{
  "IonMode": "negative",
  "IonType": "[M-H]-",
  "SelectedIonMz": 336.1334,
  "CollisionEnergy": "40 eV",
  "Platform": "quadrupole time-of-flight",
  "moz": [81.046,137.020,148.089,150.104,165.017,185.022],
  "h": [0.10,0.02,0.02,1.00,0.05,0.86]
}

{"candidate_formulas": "C17H18F3N3O (+1.4 ppm), C11H23ClF3N3O3 (+7.9 ppm), C10H23F3N3O4P (+8.5 ppm), C16H26Cl2FNO (+9.3 ppm); 49 CHNOPSFCl formulas within 10 ppm", "formula": "C17H18F3N3O", "smiles": "O=C(Cc1ccc(C(F)(F)F)cc1)N1CCCC(c2ccn[nH]2)C1"}
